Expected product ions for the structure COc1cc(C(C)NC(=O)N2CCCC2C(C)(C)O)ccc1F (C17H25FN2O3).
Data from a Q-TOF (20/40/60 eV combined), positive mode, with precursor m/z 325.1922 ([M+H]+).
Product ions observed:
strong (>30%): 112.113 [C7H14N+] 307.182 [C17H24FN2O2+]
medium (5-30%): 84.081 [C5H10N+] 96.081 [C6H10N+] 97.089 [C6H11N+] 138.049 [C8H7FO+] 153.072 [C9H10FO+] 155.119 [C8H15N2O+]
